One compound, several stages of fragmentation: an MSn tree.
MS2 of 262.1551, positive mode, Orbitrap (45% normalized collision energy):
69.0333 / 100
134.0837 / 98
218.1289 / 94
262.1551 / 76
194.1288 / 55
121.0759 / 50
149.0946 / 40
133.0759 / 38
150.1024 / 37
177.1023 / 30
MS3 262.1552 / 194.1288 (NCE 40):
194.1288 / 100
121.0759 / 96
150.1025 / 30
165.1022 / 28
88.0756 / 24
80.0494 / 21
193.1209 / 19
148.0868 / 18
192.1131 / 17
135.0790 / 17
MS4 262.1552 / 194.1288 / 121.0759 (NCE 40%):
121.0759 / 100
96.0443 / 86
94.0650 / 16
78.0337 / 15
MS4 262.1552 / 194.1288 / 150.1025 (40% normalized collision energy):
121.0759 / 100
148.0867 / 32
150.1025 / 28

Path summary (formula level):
C14H20N3O2+, minus C4H4O gives C10H16N3O+, minus C3H7NO gives C7H9N2+
C14H20N3O2+, minus C4H4O gives C10H16N3O+, minus C2H4O gives C8H12N3+
1. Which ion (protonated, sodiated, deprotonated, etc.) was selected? [M+H]+
2. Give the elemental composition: C14H19N3O2
3. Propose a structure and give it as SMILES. O=C(NCc1ccnc(N2CCOCC2)c1)C1CC1
